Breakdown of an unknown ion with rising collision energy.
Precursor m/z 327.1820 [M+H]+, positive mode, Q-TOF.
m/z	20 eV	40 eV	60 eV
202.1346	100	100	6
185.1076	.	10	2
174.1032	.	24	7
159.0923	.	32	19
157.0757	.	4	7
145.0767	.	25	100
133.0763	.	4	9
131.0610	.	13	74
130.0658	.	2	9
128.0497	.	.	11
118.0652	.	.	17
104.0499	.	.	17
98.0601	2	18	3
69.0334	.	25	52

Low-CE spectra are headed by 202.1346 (C12H16N3+); high-CE spectra are headed by 145.0767 (C9H9N2+).
Note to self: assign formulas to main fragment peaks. 202.1346 C12H16N3+; 185.1076 C12H13N2+; 174.1032 C10H12N3+; 159.0923 C10H11N2+; 145.0767 C9H9N2+; 131.0610 C8H7N2+; 128.0497 C9H6N+; 118.0652 C8H8N+. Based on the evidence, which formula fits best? C18H22N4O2. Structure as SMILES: N#Cc1ccccc1N1CCCN(C(=O)CNC(=O)C2CC2)CC1.
